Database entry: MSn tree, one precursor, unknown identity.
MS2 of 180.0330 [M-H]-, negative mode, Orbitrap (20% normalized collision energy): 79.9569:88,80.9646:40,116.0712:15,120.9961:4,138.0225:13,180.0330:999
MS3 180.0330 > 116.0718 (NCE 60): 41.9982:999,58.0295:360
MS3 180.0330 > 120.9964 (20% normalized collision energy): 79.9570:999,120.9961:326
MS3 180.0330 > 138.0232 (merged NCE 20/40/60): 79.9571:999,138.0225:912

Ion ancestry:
C5H10NO4S- -(C2H5NO)-> C3H5O3S-
C5H10NO4S- -(C2H2O)-> C3H8NO3S-
FORMULA: C5H11NO4S
NAME: Acamprosate
SMILES: CC(=O)NCCCS(=O)(=O)O
